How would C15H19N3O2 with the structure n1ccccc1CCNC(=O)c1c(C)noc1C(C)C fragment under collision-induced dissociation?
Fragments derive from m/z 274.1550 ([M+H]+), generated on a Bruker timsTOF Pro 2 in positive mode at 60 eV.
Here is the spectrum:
77.0389:3[C6H5+] 78.0350:38[C5H4N+] 82.0291:12[C4H4NO+] 106.0658:100[C7H8N+]
